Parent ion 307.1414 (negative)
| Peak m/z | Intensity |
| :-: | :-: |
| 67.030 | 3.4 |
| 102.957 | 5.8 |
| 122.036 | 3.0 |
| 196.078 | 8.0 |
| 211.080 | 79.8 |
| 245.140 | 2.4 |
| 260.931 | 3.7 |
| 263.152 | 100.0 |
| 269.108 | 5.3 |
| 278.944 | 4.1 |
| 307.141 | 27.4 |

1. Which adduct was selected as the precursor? [M-H]-
2. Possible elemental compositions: C14H20N4O4 (+0.7 ppm), C7H17F5N8 (-3.1 ppm), C15H16N8 (-3.6 ppm), C9H20F4N4O3 (+4.9 ppm); 12 CHNOPSFCl formulas within 5 ppm
3. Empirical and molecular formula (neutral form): C14H20N4O4
4. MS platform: Orbitrap ID-X
5. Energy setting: 20% (normalized)
